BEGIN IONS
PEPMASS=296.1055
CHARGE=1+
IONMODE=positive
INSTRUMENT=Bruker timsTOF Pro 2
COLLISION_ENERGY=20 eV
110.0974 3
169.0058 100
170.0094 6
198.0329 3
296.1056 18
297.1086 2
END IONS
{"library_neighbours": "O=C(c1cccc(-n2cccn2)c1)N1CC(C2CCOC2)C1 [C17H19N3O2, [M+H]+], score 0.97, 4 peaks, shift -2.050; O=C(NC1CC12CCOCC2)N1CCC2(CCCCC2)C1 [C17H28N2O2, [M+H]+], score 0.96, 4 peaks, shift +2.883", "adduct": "[M+H]+", "formula": "C15H18ClNO3", "smiles": "C1CCOCC12CCN2C(=O)c1ccc(Cl)cc1OC"}
